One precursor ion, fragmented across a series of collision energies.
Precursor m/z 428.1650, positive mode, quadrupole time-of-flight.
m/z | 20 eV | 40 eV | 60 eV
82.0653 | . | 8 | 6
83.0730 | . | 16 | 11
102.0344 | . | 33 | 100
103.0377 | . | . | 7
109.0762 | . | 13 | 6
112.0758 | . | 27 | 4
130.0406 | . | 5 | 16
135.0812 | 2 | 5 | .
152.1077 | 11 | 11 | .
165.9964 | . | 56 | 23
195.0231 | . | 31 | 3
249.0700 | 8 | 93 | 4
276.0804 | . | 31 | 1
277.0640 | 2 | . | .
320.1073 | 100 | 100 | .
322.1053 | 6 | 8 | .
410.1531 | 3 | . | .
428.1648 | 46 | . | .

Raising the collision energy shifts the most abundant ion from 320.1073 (C15H18N3O3S+) to 102.0344 (C7H4N+).
What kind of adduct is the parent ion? [M+H]+. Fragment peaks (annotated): 320.1073 C15H18N3O3S+; 276.0804 C13H14N3O2S+; 165.9964 C7H4NO2S+; 152.1077 C9H14NO+; 112.0758 C6H10NO+; 109.0762 C6H9N2+; 102.0344 C7H4N+; 83.0730 C5H9N+. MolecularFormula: C22H25N3O4S. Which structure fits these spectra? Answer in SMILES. Cc1ccc(OCCNC(=O)C2CCN(S(=O)(=O)c3ccc(C#N)cc3)CC2)cc1.
